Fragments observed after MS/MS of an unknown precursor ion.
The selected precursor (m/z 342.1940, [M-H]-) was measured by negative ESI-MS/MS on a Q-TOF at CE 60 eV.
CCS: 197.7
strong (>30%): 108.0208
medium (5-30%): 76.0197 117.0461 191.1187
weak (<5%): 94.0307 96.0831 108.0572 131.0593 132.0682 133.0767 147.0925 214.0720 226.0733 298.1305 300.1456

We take [M-H]-, so the intact neutral weighs 342.1940 + 1.0073 = 343.2013 Da.
Within 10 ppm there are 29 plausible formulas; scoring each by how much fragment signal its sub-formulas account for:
C18H25N5O2 +1.3 ppm, 100%
C15H26FN5O3 -2.0 ppm, 96%
C16H30N3O3P -3.5 ppm, 99%
C13H26ClN9 +3.8 ppm, 99%
C16H24F3N5 +8.4 ppm, 99%
The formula C18H25N5O2 best accounts for the observed fragments, at +1.3 ppm and RDBE 9.
Product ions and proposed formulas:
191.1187 C11H15N2O-, loss of C7H9N3O
147.0925 C9H11N2-, loss of C9H13N3O2
117.0461 C7H5N2-, loss of C11H19N3O2
108.0208 C4H2N3O-, loss of C14H22N2O
76.0197 C5H2N-, loss of C13H22N4O2
Substructure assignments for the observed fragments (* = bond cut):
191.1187 *c1ccc(N2CC(C)OC(C)C2)nc1
108.0208 *C(=O)Nc1ccnn1*
76.0197 *c1ccc(*)nc1
We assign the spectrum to 6-(2,6-dimethylmorpholin-4-yl)-N-[1-(propan-2-yl)-1H-pyrazol-5-yl]pyridine-3-carboxamide, formula C18H25N5O2, SMILES CC1CN(c2ccc(C(=O)Nc3ccnn3C(C)C)cn2)CC(C)O1.
